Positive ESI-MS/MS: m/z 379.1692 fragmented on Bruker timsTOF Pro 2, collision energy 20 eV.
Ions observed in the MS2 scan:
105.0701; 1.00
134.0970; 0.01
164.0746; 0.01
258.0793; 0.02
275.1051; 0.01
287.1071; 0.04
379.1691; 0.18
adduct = [M+H]+
formula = C19H26N2O4S
precursor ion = C19H27N2O4S+
fragments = 287.1071 C12H19N2O4S+, 105.0701 C8H9+
rdbe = 8
groups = amide, lactam, sulfone, benzene ring
smiles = CCN(C(=O)C1CC(=O)N(Cc2ccc(C)cc2)C1)C1CCS(=O)(=O)C1
name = N-(1,1-dioxo-1lambda6-thiolan-3-yl)-N-ethyl-1-[(4-methylphenyl)methyl]-5-oxopyrrolidine-3-carboxamide
